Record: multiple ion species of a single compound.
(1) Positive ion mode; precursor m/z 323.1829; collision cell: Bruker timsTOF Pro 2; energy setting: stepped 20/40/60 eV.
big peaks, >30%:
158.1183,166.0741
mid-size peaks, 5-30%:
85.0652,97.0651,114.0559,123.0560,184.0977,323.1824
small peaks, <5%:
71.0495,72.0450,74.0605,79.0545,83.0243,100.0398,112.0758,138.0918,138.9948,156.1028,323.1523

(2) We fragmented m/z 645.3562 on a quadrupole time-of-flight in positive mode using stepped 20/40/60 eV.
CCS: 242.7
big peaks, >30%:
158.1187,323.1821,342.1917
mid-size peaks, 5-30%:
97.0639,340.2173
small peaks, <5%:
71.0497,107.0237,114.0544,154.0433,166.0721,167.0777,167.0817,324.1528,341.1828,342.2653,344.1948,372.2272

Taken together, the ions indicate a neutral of 322.1756 from 323.1829 as [M+H]+, 322.1745 from 645.3562 as [2M+H]+.
formula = C14H22N6O3
fragments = from the [M+H]+ precursor, 184.0977 C9H14NO3+; 166.0741 C6H8N5O+; 158.1183 C8H16NO2+; 114.0559 C5H8NO2+; 97.0651 C6H9O+
smiles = O=C(NCc1nnnn1C1CC1)N1CCOC(C2CCCO2)C1
